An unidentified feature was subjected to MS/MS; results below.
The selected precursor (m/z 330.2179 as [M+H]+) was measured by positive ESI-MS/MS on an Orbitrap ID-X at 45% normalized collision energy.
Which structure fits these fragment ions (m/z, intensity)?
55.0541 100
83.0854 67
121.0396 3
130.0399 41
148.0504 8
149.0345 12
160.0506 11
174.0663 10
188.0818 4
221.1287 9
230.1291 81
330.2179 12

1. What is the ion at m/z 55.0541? C4H7+
2. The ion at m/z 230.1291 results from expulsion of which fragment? C6H12O
3. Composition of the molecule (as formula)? C19H27N3O2
4. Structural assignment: CC(C)CC1COC(c2cccc(C3=NC(CC(C)C)CO3)n2)=N1
